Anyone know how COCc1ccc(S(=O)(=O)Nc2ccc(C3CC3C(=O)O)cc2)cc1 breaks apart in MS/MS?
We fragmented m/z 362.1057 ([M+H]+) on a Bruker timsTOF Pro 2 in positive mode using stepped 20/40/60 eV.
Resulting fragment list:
132.0813 100; 177.0790 60; 159.0686 46; 130.0659 41; 362.1058 30;
176.0703 18; 158.0600 17; 117.0578 12; 115.0544 10; 330.0808 9;
179.0724 7; 131.0514 6; 139.0968 5; 119.0740 5; 184.0877 5;
120.0805 5
Ion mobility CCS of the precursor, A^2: 193.1
